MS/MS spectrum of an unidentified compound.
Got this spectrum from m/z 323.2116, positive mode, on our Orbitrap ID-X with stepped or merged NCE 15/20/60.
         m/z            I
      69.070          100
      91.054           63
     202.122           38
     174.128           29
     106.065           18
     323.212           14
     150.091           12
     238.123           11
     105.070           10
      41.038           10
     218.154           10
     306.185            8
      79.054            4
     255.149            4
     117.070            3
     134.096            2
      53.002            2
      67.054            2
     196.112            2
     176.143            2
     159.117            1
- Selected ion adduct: [M+H]+
- Molecular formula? C21H26N2O
- Functional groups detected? amide; primary amine; benzene ring
- Translate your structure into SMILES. c1ccccc1C(N)CC(=O)N(Cc1ccccc1)C(C)C1CC1
